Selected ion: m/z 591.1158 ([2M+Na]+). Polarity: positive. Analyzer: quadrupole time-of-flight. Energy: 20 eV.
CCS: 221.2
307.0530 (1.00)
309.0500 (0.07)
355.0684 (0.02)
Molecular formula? C12H13FN2O3S
Formula, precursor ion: C24H26F2N4NaO6S2+
